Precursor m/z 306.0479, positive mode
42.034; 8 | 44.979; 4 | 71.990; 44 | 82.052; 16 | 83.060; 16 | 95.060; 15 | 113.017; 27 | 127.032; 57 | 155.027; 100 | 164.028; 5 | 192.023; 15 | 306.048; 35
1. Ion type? [M+H]+
2. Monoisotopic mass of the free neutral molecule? 305.0405
3. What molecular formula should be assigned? C12H11N5OS2
4. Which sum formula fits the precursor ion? C12H12N5OS2+
5. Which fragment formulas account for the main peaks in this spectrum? 155.027 C6H7N2OS+; 127.032 C5H7N2S+; 71.990 C2H2NS+
6. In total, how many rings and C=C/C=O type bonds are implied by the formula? 10
7. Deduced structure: Cn1ccnc1SCC(=O)Nc1cccc2nsnc12
8. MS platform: Orbitrap ID-X, MSn scans merged into one pseudo-MS2
9. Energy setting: NCE 20/30/40/60 merged
